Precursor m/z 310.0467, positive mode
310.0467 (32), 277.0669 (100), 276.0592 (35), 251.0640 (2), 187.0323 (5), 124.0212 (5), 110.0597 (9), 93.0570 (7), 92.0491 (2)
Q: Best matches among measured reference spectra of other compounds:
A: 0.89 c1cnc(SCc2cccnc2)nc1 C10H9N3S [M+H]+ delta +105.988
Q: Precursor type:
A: [M+H]+
Q: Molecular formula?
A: C16H11N3S2
Q: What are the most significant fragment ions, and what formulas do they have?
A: 187.0323 C10H7N2S+; 124.0212 C6H6NS+; 93.0570 C6H7N+
Q: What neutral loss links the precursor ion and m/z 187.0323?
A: C6H5NS
Q: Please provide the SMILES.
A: N#Cc1ccc(-c2cccs2)nc1SCc1ccccn1
Q: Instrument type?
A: Orbitrap ID-X
Q: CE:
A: NCE 30%
